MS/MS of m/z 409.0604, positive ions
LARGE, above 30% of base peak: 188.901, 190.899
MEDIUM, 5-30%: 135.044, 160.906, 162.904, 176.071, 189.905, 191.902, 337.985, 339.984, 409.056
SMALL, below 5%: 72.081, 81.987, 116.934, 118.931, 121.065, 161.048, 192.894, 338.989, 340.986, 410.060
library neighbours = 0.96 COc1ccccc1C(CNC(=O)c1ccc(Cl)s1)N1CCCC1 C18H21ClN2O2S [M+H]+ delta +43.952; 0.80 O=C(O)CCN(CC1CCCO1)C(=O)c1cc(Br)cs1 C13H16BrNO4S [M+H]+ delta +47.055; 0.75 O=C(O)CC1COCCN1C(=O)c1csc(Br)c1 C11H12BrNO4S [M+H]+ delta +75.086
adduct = [M+H]+
formula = C18H21BrN2O2S
fragments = 337.985 C14H13BrNO2S+; 188.901 C5H2BrOS+; 176.071 C10H10NO2+; 160.906 C4H2BrS+; 81.987 C4H2S+; 72.081 C4H10N+
name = 5-bromo-N-[2-(2-methoxyphenyl)-2-(pyrrolidin-1-yl)ethyl]thiophene-2-carboxamide
smiles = c1cc(C(=O)NCC(c2ccccc2OC)N2CCCC2)sc1Br
instrument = Bruker timsTOF Pro 2
collision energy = stepped 20/40/60 eV
ccs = 186.6
